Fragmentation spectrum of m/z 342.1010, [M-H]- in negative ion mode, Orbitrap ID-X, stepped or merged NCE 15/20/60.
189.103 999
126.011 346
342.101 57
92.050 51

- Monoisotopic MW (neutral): 343.1088
- Candidate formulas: C15H22Cl2F3N (+0.4 ppm), C13H19Cl2N7 (+1.1 ppm), C14H16F3N5S (+1.2 ppm), C18H18ClN3O2 (-1.4 ppm); 32 CHNOPSFCl formulas within 5 ppm
- From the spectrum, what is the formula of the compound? C18H18ClN3O2
- Which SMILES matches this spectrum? O=C(Nc1ccc(C(=O)N2CCCC2)cc1)Nc1cccc(Cl)c1
